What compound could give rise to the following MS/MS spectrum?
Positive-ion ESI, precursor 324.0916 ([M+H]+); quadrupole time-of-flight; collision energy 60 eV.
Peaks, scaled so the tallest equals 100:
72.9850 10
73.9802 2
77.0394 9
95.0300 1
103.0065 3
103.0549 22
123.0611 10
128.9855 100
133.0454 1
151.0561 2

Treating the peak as [M+H]+ leaves a neutral of 324.0916 - 1.0073 = 323.0843 Da.
Mass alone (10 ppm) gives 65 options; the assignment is C15H15ClFN3O2, error +2.0 ppm, RDBE 9.
Fragments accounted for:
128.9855 C4H2ClN2O+, loss of C11H14FNO
123.0611 C8H8F+, loss of C7H8ClN3O2
Verdict: CCn1ncc(Cl)c1C(=O)NC1CCOc2ccc(F)cc21 (formula C15H15ClFN3O2).
Chiral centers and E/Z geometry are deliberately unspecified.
